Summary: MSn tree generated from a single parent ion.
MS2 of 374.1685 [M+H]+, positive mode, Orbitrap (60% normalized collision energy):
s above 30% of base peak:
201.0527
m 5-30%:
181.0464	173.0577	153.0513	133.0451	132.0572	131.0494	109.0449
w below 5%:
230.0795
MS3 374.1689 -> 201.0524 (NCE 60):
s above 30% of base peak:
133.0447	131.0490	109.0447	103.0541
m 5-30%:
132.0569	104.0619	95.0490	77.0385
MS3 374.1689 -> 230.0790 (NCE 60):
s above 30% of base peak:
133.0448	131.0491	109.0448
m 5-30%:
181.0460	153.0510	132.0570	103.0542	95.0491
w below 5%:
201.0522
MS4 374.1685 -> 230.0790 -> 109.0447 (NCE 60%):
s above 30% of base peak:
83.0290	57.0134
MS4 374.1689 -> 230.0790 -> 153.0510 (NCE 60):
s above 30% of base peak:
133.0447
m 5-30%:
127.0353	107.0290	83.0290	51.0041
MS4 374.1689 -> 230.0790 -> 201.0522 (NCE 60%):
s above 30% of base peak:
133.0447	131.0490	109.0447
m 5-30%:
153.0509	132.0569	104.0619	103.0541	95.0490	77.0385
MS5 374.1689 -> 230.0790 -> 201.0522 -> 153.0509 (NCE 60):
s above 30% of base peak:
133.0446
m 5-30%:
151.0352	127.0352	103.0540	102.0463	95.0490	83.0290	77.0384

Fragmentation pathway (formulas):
C17H23F3N3O3+ -(C7H15N3O2)-> C10H8F3O+
C17H23F3N3O3+ -(C6H12N2O2)-> C11H11F3NO+ -(C2H4FNO)-> C9H7F2+
C17H23F3N3O3+ -(C6H12N2O2)-> C11H11F3NO+ -(CH3N)-> C10H8F3O+ -(CHFO)-> C9H7F2+
- Molecular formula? C17H22F3N3O3
- Predicted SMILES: C(C)(C)(C)NC(=O)NC(=O)CNC1Cc2ccccc2OC1C(F)(F)F
